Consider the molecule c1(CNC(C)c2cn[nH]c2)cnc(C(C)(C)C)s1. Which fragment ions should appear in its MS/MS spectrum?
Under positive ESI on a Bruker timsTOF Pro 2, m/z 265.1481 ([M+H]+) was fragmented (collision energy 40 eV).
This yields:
strong (>30%): 86.007 142.069
medium (5-30%): 95.061 127.046 171.096
weak (<5%): 112.022 126.038 134.061
